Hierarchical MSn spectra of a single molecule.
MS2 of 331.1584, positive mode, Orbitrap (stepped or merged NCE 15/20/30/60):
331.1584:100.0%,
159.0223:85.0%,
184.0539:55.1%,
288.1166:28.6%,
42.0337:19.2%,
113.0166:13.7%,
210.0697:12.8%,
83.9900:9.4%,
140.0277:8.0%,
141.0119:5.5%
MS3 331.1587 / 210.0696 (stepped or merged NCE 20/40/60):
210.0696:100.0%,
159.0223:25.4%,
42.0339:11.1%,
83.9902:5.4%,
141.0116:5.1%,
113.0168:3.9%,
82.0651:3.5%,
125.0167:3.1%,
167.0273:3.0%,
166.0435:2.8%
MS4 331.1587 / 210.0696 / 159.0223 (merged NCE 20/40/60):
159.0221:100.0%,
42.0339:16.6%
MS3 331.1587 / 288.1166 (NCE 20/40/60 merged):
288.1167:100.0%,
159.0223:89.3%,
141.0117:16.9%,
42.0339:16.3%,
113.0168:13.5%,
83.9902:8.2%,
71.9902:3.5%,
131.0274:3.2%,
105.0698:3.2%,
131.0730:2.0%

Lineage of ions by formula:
C17H23N4OS+, minus C8H11N gives C9H12N3OS+
C17H23N4OS+, minus C2H5N gives C15H18N3OS+
Q: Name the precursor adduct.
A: [M+H]+
Q: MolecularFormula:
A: C17H22N4OS
Q: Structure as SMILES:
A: CNc1nc(C(=O)N2CCN(c3cccc(C)c3C)CC2)cs1
